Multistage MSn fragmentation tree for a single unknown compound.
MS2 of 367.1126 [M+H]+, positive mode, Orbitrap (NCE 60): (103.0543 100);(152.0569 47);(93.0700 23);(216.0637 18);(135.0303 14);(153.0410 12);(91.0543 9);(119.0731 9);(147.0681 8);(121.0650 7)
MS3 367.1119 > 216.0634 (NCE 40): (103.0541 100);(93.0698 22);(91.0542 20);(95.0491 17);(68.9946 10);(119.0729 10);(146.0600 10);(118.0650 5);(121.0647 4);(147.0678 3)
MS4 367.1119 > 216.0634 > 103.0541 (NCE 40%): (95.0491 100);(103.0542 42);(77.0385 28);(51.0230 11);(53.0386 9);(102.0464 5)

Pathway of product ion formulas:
C15H14F3N6O2+ -(C5H5N5O)-> C10H9F3NO+ -(C2H2F3NO)-> C8H7+
formula	C15H13F3N6O2
smiles	O(Cc1ccc(CNC(=O)C(F)(F)F)cc1)c1nc(N)nc2nc[nH]c12
